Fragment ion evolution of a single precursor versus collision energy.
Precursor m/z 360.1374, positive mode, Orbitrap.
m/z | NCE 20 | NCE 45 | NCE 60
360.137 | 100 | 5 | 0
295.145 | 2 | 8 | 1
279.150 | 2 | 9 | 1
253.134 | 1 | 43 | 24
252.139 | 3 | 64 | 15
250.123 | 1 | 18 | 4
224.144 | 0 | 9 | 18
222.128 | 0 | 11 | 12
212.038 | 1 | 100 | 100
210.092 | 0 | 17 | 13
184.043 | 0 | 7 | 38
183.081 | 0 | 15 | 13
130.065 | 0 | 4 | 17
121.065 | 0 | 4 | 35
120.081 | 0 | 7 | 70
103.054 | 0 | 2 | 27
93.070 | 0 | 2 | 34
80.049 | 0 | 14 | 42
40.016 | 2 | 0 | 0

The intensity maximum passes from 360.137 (C18H22N3O3S+) at low energy to 212.038 (C9H10NO3S+) at high energy.
{"adduct": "[M+H]+", "fragments": "253.134 C16H17N2O+; 250.123 C17H16NO+; 212.038 C9H10NO3S+; 184.043 C8H10NO2S+; 183.081 C13H11O+; 130.065 C9H8N+; 120.081 C8H10N+; 103.054 C8H7+", "formula": "C18H21N3O3S", "smiles": "Cc1cc(S(N)(=O)=O)cc(C(=O)N2CCCC2c2ccncc2)c1C"}
